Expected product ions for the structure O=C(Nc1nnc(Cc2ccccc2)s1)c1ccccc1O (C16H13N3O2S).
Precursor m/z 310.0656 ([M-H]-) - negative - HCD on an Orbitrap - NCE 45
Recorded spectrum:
mz,intensity
41.014,3
57.975,29
72.986,11
93.034,5
148.022,3
161.035,100
190.043,42
310.065,3
